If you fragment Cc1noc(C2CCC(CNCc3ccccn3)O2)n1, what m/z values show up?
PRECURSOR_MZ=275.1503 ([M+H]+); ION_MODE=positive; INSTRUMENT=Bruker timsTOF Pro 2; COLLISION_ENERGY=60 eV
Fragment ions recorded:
abundant (30-100%) | 93.057 92.050 80.050
less abundant (5-30%) | 94.065 78.034 65.039
low abundance (0-5%) | 117.057 107.060
Collision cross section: 159.7
